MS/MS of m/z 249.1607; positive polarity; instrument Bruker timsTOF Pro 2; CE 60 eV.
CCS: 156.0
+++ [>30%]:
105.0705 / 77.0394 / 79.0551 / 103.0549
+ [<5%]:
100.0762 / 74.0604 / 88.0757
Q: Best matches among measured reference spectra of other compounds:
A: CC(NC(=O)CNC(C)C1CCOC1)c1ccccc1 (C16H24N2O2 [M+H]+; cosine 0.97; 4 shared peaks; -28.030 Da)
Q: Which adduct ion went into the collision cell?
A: [M+H]+
Q: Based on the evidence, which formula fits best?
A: C14H20N2O2
Q: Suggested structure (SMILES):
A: Cc1cccc(CC(=O)N2CCOC(CN)C2)c1
